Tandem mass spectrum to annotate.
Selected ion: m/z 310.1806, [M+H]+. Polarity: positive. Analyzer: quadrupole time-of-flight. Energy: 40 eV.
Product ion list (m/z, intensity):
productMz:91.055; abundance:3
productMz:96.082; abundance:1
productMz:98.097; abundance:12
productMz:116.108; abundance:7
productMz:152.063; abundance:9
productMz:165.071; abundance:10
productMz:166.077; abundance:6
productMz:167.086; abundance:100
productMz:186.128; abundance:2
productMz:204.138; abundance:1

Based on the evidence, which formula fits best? C20H23NO2. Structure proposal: O=C(C(c1ccccc1)c1ccccc1)N1CCCC(O)CC1. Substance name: 1-(4-hydroxyazepan-1-yl)-2,2-diphenylethan-1-one.
